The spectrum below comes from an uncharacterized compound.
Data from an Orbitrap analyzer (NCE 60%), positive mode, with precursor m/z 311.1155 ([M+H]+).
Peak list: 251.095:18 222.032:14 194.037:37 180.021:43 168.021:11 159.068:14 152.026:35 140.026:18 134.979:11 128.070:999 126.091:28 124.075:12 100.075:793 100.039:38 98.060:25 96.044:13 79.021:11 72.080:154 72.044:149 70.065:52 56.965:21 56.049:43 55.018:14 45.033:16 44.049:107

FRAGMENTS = 128.070 C6H10NO2+, 100.075 C5H10NO+, 72.080 C4H10N+
FORMULA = C15H19ClN2O3
RDBE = 7
SMILES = c1(C)ccc(NC(=O)CC2OCCN(CC)C2=O)cc1Cl
